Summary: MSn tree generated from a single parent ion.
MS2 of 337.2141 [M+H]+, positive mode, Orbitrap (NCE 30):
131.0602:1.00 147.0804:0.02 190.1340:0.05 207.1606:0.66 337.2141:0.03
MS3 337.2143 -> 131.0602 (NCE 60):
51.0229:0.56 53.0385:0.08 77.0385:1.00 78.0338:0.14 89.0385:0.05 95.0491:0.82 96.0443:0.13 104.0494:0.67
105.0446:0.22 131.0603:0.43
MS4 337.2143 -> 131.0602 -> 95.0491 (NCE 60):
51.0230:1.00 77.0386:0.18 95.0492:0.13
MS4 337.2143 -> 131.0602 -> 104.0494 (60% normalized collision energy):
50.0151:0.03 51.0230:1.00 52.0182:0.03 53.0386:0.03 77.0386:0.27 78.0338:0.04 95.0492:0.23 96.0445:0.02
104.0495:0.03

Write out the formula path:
C19H25N6+ -(C11H18N4)-> C8H7N2+ -(CHN)-> C7H6N+
Q: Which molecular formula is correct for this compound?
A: C19H24N6
Q: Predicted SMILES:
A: CCc1cc(N2CCC(NCc3ccc4nc[nH]c4c3)CC2)ncn1
